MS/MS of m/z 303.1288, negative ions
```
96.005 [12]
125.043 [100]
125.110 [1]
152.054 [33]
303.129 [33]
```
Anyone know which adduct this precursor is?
[M-H]-
Mass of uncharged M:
304.1358
Formula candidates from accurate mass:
C16H26Cl2O (0.0 ppm), C15H20N4OS (+1.0 ppm), C11H23ClF2N2O3 (-1.5 ppm), C14H24O5S (+5.4 ppm), C9H20ClF3N6 (-9.6 ppm); 31 CHNOPSFCl formulas within 10 ppm
Elemental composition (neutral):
C15H20N4OS
Functional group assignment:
amide; pyrazole; thiazole
Putative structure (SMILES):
Cc1nn(C)c(NC(=O)c2scnc2C2CCCC2)c1C
Proper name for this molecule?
4-cyclopentyl-N-(1,3,4-trimethyl-1H-pyrazol-5-yl)-1,3-thiazole-5-carboxamide
MS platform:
Bruker timsTOF Pro 2
CE:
stepped 20/40/60 eV
Collision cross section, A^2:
177.9
